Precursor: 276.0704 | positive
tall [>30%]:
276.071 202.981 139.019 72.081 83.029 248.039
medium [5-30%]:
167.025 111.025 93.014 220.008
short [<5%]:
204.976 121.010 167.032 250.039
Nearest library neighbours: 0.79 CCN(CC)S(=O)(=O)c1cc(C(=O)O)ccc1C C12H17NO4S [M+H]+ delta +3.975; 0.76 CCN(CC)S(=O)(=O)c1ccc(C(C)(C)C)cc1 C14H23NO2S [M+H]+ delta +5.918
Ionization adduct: [M+H]+
Neutral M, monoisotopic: 275.0628
Determine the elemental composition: C11H14FNO4S
Neutral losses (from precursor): C4H11N (diethylamine) to 202.981
Chemical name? 5-(diethylsulfamoyl)-2-fluorobenzoic acid
Which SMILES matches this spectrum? CCN(CC)S(=O)(=O)c1ccc(F)c(C(=O)O)c1
Instrument: Bruker timsTOF Pro 2
Collision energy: 20/40/60 eV combined
Collision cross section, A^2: 155.5
